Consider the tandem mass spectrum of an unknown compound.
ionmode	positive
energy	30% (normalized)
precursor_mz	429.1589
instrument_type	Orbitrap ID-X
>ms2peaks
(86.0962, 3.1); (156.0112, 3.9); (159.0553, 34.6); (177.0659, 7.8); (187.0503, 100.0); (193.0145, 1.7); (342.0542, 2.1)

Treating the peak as [M+H]+ leaves a neutral of 429.1589 - 1.0073 = 428.1516 Da.
105 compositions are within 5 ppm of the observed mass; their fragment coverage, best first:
C21H24N4O4S -0.5 ppm, 100%
C19H26FN2O6P +0.9 ppm, 100%
C19H18F2N8O2 -1.1 ppm, 100%
Same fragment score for C21H24N4O4S and C19H18F2N8O2; reported formula C21H24N4O4S (error -0.5 ppm, RDBE 12).
How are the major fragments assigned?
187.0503 C10H7N2O2+, loss of C11H18N2O2S
159.0553 C9H7N2O+, loss of C12H18N2O3S
156.0112 C6H6NO2S+, loss of C15H19N3O2
86.0962 C5H12N+, loss of C16H13N3O4S
Fragment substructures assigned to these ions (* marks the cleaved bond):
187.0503 *C(=O)Cn1cnc2ccccc2c1=O
159.0553 *Cn1cnc2ccccc2c1=O
156.0112 *Nc1ccc(S(*)(=O)=O)cc1
86.0962 *N(C)CCCC
Our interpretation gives N-{4-[butyl(methyl)sulfamoyl]phenyl}-2-(4-oxoquinazolin-3(4H)-yl)acetamide (C21H24N4O4S): CCCCN(C)S(=O)(=O)c1ccc(NC(=O)Cn2cnc3ccccc3c2=O)cc1
